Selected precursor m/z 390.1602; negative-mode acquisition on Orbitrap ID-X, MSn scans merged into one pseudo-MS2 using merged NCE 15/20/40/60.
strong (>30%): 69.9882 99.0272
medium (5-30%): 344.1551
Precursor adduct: [M+HCOO]-. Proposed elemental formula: C17H23N5OS. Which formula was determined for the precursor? C18H24N5O3S-. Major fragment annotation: 344.1551 C17H22N5OS-. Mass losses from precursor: CH2O2 (formic acid from the adduct) to 344.1551. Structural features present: amide, pyridine, piperidine. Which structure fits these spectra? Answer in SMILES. CCCc1nnsc1C(=O)NCC1CCN(c2ccncc2)CC1.
